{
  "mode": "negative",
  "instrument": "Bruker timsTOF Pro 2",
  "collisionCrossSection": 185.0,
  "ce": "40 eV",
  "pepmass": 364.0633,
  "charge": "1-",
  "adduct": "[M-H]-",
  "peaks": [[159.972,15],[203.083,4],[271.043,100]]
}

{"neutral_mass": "365.0698", "precursor_ion": "C17H16Cl2N3O2-", "fragments": "271.043 C12H13Cl2N2O-; 203.083 C11H11N2O2-; 159.972 C6H4Cl2N-", "formula": "C17H17Cl2N3O2", "groups": "amide, benzene ring, piperidine, aryl chloride", "smiles": "O=C(Nc1ccc(Cl)cc1Cl)C1CCCCN1C(=O)c1cc[nH]c1"}
